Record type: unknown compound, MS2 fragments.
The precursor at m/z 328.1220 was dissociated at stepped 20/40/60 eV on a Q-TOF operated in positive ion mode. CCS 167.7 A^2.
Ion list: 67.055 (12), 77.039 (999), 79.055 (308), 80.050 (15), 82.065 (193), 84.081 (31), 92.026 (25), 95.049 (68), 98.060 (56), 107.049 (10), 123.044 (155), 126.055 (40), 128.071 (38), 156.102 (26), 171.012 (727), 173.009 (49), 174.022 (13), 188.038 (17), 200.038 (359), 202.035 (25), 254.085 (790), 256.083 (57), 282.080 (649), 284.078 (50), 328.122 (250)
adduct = [M+H]+
formula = C15H21NO5S
smiles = CCOC(=O)C1CCN(S(=O)(=O)c2ccccc2OC)CC1
